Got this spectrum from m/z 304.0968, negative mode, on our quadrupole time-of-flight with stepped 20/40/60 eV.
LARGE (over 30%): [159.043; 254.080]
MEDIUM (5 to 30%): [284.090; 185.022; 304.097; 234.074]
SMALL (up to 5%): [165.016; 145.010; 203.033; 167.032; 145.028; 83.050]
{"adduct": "[M-H]-", "formula": "C14H15F4NO2", "groups": "amide; alcohol; benzene ring; pyrrolidine; trifluoromethyl", "name": "1-[(2S,4S)-4-fluoro-2-(hydroxymethyl)pyrrolidin-1-yl]-2-[3-(trifluoromethyl)phenyl]ethan-1-one", "smiles": "O=C(Cc1cccc(C(F)(F)F)c1)N1CC(F)CC1CO"}
